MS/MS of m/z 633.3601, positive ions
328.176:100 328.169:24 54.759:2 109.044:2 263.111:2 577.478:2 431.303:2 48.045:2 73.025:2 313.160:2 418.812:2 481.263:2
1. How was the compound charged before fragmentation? [2M+Na]+
2. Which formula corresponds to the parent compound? C15H23N5O2
3. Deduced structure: CNC(=O)c1nc(C2CCN(C(=O)C3CC3(C)C)CC2)n[nH]1
4. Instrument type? Bruker timsTOF Pro 2
5. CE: 60 eV
6. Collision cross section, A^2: 241.8
